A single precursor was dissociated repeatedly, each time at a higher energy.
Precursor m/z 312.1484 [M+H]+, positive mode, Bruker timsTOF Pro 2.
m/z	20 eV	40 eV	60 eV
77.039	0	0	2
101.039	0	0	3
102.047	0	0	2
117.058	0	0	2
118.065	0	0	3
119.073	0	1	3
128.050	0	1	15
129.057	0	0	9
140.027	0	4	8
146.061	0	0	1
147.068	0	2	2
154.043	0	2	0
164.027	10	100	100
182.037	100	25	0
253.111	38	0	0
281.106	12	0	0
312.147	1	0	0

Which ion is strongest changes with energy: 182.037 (C9H9ClNO+) at the low end, 164.027 (C9H7ClN+) at the high end.
Assign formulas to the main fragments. 281.106 C14H18ClN2O2+; 253.111 C13H18ClN2O+; 182.037 C9H9ClNO+; 164.027 C9H7ClN+; 128.050 C9H6N+
What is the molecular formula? C15H22ClN3O2
Write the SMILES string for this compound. CCNc1ccc(Cl)cc1C(=O)NC(C(=O)NC)C(C)C
